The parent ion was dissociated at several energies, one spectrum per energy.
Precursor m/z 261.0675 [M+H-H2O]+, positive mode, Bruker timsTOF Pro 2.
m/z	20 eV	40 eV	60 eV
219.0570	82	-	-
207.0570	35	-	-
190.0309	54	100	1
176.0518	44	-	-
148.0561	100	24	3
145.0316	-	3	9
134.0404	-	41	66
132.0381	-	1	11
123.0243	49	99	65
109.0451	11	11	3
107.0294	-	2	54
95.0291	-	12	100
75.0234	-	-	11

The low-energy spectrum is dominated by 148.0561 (C9H7FN+), the high-energy spectrum by 95.0291 (C6H4F+).
1. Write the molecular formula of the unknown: C13H11FN2O4
2. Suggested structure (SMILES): O=C(O)CCNC(=O)c1cc(-c2ccc(F)cc2)on1
